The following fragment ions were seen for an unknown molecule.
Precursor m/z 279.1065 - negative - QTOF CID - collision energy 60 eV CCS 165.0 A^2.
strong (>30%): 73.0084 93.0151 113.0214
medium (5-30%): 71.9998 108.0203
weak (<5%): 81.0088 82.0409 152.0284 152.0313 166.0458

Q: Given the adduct [M-H]-, what is the neutral mass? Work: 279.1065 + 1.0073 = 280.1138 Da.
Against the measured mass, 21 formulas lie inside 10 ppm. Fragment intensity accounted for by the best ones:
C13H14F2N4O +0.7 ppm, 100%
C10H15F3N4O2 -3.3 ppm, 78%
C11H19F2N2O2P -5.2 ppm, 82%
C8H17FN6O2S +7.2 ppm, 80%
Most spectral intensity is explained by C13H14F2N4O; it sits at +0.7 ppm with RDBE 8.
Fragments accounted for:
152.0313 C8H4F2N-, loss of C5H9N3O
113.0214 C6H3F2-, loss of C7H10N4O
108.0203 C4H2N3O-, loss of C9H11F2N
93.0151 C6H2F-, loss of C7H11FN4O
82.0409 C3H4N3-, loss of C10H9F2NO
73.0084 C6H-, loss of C7H12F2N4O
71.9998 C6-, loss of C7H13F2N4O
Proposed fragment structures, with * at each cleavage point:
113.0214 *c1ccc(F)c(F)c1
108.0203 *C(=O)Nc1cn[nH]c1
82.0409 *Nc1cn[nH]c1
Compound: CC(c1ccc(F)c(F)c1)N(C)C(=O)Nc1cn[nH]c1; Formula: C13H14F2N4O
